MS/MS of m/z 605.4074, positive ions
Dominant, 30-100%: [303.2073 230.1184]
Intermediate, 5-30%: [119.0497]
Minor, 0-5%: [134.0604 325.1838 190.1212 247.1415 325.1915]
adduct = [2M+H]+
formula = C18H26N2O2
groups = amide, benzene ring
smiles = CCC(C)NC(=O)c1cccc(CNC(=O)C2CCCC2)c1
instrument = Bruker timsTOF Pro 2
collision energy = stepped 20/40/60 eV
ccs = 251.0
